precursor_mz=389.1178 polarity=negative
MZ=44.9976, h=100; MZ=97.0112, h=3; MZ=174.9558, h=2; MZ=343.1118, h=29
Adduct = [M+HCOO]-
Formula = C18H20N2O3S
Fragments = 343.1118 C18H19N2O3S-
Neutral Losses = CH2O2 (formic acid from the adduct) to 343.1118
Smiles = COc1ccc(N2CC(CNC(=O)Cc3cccs3)CC2=O)cc1
Instrument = Orbitrap ID-X
Collision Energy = NCE 20
